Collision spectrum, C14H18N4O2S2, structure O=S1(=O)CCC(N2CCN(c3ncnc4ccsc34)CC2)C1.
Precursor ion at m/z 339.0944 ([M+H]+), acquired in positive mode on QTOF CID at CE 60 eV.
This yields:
97.077;3
110.006;7
124.022;4
134.007;13
135.003;9
136.009;7
137.017;28
150.025;9
151.033;100
164.029;9
176.029;4
178.044;97
204.060;17
247.102;12
